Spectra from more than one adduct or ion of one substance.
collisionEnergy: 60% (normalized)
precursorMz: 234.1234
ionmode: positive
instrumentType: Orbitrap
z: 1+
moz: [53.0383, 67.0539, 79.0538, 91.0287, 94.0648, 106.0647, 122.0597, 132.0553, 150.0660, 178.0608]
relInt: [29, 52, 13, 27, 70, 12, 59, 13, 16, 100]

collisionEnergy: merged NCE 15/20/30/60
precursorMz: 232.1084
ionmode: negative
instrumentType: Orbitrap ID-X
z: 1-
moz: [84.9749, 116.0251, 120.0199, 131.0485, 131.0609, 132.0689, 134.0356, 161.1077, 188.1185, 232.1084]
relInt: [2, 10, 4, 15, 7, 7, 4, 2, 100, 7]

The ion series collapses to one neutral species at 233.1161 from 234.1234 as [M+H]+, 233.1157 from 232.1084 as [M-H]-.
1. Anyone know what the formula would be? C12H15N3O2
2. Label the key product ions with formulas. from the [M+H]+ precursor, 178.0608 C8H8N3O2+; 150.0660 C7H8N3O+; 132.0553 C7H6N3+
3. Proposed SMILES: C(=O)(O)c1cc(C)nc2c1cnn2C(C)CC
4. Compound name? 1-(butan-2-yl)-6-methyl-1H-pyrazolo[3,4-b]pyridine-4-carboxylic acid
